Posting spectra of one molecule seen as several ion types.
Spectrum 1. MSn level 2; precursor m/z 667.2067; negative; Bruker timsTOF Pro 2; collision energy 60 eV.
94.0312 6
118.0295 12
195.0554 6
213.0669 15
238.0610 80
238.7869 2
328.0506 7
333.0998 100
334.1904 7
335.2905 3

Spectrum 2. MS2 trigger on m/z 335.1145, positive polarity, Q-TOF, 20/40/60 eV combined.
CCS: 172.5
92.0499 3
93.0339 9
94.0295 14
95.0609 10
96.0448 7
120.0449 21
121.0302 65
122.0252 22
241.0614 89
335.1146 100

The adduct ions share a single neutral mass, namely 334.1070 from 667.2067 as [2M-H]-; 334.1072 from 335.1145 as [M+H]+.
- Determine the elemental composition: C18H14N4O3
- Can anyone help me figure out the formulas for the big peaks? from the [M+H]+ precursor, 241.0614 C13H9N2O3+, 122.0252 C6H4NO2+, 120.0449 C7H6NO+, 95.0609 C5H7N2+, 94.0295 C5H4NO+
- Resolved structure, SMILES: O=C(Nc1cccnc1)c1ccc(NC(=O)c2cc[nH]c(=O)c2)cc1
